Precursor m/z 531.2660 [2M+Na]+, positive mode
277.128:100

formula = C11H18N4O3
precursor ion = C22H36N8NaO6+
fragments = 277.128 C11H18N4NaO3+
instrument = Bruker timsTOF Pro 2
collision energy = 20 eV
ccs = 224.8
